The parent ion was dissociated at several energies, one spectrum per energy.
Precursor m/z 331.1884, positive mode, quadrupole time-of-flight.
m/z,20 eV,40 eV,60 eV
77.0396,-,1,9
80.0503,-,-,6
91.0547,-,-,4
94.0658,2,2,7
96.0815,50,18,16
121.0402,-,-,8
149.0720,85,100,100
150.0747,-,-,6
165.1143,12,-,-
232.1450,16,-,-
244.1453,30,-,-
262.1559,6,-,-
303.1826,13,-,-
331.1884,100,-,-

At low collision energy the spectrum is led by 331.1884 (C16H23N6O2+); at high energy, 149.0720 (C8H9N2O+) takes over.
What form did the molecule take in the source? [M+H]+
Assign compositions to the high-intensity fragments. 244.1453 C14H18N3O+; 232.1450 C13H18N3O+; 165.1143 C8H13N4+; 149.0720 C8H9N2O+; 96.0815 C6H10N+
Predicted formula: C16H22N6O2
Inferred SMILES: n1(CC2(O)CCCN(C(=O)c3[nH]nc4c3CCCC4)C2)ccnn1
